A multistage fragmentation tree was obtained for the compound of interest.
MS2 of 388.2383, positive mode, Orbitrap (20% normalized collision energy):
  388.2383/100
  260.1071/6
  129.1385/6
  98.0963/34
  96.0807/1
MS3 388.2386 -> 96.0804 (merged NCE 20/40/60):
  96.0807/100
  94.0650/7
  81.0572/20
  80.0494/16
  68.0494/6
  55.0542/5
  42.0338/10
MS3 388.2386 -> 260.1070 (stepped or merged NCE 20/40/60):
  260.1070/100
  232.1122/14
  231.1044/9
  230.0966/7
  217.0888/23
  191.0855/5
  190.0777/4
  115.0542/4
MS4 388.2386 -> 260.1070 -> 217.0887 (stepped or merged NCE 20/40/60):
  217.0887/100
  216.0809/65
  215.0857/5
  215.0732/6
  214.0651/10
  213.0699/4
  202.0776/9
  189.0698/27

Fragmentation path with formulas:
C25H30N3O+ -(C19H20N2O)-> C6H10N+
C25H30N3O+ -(C7H16N2)-> C18H14NO+ -(C2H3O)-> C16H11N+
adduct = [M+H]+
formula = C25H29N3O
smiles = Cc1nc2ccccc2c(-c2ccccc2)c1CC(=O)N(C)C1CCN(C)CC1
